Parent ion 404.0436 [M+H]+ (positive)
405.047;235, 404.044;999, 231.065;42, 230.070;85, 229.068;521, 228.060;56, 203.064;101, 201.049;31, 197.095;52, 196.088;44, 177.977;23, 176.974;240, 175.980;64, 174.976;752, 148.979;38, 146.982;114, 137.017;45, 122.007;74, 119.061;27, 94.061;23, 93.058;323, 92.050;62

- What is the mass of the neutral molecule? 403.0358
- Which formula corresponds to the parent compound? C19H12ClF2N3OS
- Hydrogen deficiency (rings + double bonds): 14
- What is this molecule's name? 2-chloro-4,5-difluoro-N-[7-methyl-2-(thiophen-2-yl)imidazo[1,2-a]pyridin-3-yl]benzamide
- Structure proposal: Cc1ccn2c(NC(=O)c3cc(F)c(F)cc3Cl)c(-c3cccs3)nc2c1
- Which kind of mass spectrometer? Bruker timsTOF Pro 2
- Which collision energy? stepped 20/40/60 eV
- Collision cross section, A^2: 189.4
